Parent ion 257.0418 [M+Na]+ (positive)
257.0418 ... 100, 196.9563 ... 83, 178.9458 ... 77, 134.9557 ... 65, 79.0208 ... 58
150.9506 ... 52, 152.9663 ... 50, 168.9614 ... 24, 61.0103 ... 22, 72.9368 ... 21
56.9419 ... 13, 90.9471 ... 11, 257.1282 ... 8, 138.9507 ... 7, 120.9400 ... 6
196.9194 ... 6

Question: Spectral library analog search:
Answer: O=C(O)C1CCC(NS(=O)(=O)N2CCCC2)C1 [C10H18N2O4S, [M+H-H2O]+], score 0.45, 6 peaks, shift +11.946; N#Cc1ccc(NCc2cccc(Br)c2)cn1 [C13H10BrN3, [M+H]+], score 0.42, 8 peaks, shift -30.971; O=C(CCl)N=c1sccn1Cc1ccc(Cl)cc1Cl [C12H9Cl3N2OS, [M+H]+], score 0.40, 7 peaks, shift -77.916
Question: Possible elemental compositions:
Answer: C12H10O5 (-1.0 ppm), C7H11ClN4O3 (+2.6 ppm), C13H14S2 (-4.8 ppm); 9 CHNOPSFCl formulas within 5 ppm
Question: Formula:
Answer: C12H10O5
Question: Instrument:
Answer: Orbitrap ID-X
Question: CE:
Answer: stepped or merged NCE 20/30/60
